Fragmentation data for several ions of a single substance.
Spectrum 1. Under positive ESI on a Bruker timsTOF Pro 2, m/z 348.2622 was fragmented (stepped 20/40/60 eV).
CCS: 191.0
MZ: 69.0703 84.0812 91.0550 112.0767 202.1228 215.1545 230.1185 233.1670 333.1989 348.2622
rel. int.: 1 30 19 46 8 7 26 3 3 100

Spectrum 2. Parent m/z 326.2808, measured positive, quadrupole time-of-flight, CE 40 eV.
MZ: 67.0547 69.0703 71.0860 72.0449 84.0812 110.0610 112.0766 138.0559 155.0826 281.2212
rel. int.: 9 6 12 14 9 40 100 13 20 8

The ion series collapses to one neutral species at 325.2730 from 348.2622 as [M+Na]+, 325.2735 from 326.2808 as [M+H]+.
Question: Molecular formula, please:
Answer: C18H35N3O2
Question: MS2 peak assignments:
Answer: from the [M+H]+ precursor, 155.0826 C7H11N2O2+, 138.0559 C7H8NO2+, 112.0766 C6H10NO+, 110.0610 C6H8NO+, 72.0449 C3H6NO+
Question: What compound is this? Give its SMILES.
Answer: CC(C)CC(NC(=O)C1CCN(C(=O)N(C)C)CC1)C(C)(C)C
